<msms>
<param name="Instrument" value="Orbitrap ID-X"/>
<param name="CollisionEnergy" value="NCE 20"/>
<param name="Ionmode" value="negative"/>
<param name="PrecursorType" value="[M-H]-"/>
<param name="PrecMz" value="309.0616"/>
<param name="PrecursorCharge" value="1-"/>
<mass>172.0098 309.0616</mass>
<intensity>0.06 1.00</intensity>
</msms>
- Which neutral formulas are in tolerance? C16H11FN4S (+0.1 ppm), C9H15ClN4O6 (+2.8 ppm), C9H14F4O7 (+4.2 ppm); 31 CHNOPSFCl formulas within 5 ppm
- Neutral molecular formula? C16H11FN4S
- Enter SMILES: Fc1ccc(CSc2nnc3c(n2)[nH]c2ccccc23)cc1
